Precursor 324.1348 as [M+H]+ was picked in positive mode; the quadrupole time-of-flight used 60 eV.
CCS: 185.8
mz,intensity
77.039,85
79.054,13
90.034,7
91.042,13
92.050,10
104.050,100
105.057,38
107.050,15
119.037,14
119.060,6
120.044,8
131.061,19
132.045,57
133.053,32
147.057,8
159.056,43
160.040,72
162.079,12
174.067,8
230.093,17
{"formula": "C18H17N3O3", "groups": "amide; benzene ring", "smiles": "CCc1nnc(-c2cccc(NC(=O)COc3ccccc3)c2)o1", "name": "N-[3-(5-ethyl-1,3,4-oxadiazol-2-yl)phenyl]-2-phenoxyacetamide"}
